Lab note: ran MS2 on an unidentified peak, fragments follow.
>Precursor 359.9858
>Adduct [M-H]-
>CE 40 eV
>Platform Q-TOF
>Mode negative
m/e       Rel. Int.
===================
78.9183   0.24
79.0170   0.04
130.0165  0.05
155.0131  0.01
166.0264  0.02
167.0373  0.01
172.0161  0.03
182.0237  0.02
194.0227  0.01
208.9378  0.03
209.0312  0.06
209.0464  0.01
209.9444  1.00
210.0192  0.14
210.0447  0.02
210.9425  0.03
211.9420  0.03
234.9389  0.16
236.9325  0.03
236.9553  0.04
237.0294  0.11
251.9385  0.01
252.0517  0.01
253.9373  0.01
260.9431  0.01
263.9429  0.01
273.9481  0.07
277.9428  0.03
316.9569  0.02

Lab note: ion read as [M-H]-, so M = 359.9858 + 1.0073 = 360.9931 Da.
Elemental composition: C12H8BrN7O2, +2.2 ppm, RDBE 12.
My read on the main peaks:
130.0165 C5N5-, loss of C7H7BrN2O2
78.9183 Br-, loss of C12H7N7O2; bromide
Structure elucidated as Cn1cc(-c2noc(-c3cc(Br)cc4[nH]c(=O)[nH]c34)n2)nn1; its formula is C12H8BrN7O2.
